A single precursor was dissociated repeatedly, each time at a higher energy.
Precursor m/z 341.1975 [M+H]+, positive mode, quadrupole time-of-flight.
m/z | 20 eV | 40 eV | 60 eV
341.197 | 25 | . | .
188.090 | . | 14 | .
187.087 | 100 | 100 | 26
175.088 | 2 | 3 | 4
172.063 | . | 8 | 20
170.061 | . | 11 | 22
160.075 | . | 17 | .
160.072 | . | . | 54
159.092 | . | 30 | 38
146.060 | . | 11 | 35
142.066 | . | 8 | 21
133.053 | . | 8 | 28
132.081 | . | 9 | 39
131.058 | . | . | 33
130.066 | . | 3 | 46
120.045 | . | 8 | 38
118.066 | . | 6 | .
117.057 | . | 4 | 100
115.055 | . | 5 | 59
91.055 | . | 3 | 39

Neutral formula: C19H24N4O2
Putative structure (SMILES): COc1ccccc1-n1nccc1CNCC1CC(=O)N(C2CC2)C1
So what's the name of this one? 1-cyclopropyl-4-[({[1-(2-methoxyphenyl)-1H-pyrazol-5-yl]methyl}amino)methyl]pyrrolidin-2-one
